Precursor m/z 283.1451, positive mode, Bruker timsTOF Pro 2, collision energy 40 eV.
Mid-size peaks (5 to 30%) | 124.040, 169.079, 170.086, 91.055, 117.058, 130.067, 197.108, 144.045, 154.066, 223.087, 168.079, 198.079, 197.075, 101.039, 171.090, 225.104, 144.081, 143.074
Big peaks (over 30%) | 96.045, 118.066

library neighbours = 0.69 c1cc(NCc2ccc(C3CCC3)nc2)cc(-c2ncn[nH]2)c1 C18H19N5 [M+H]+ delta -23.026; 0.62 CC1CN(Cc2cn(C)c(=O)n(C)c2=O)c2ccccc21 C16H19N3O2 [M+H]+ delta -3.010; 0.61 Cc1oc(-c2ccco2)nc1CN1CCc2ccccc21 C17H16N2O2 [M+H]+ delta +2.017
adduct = [M+H]+
formula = C17H18N2O2
name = N-(3-ethynylphenyl)-2-(5-methyl-1,2-oxazol-3-yl)-N-(propan-2-yl)acetamide
smiles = C#Cc1cccc(N(C(=O)Cc2cc(C)on2)C(C)C)c1
